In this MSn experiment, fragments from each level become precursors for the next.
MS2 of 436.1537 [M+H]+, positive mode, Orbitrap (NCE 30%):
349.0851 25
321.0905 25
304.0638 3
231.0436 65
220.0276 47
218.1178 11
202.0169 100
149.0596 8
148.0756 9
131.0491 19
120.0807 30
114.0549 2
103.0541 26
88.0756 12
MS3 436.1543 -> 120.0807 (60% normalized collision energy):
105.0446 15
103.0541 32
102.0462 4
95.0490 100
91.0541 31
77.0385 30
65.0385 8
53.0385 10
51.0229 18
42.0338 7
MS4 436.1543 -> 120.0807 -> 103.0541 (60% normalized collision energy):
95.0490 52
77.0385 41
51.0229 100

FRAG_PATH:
C20H26N3O6S+ -(C12H16N2O6S)-> C8H10N+ -(H3N)-> C8H7+
Best-fit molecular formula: C20H25N3O6S. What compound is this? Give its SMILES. Cc1oc(C)c(S(N)(=O)=O)c1C(=O)NCC(C(=O)N1CCOCC1)c1ccccc1.
